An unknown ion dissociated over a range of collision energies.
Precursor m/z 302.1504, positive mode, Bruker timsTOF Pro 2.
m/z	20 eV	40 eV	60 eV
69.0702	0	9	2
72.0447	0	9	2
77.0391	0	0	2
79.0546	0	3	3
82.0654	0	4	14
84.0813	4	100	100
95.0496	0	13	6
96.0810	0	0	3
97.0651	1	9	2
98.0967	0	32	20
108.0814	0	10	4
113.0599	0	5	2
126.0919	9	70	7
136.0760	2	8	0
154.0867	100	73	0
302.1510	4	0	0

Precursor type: [M+H]+. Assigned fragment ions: 126.0919 C7H12NO+; 98.0967 C6H12N+; 95.0496 C6H7O+; 84.0813 C5H10N+; 82.0654 C5H8N+. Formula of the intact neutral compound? C16H19N3O3. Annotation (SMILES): COc1ccccc1-c1noc(C2CCCCN(C)C2=O)n1. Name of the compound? 3-[3-(2-methoxyphenyl)-1,2,4-oxadiazol-5-yl]-1-methylazepan-2-one.
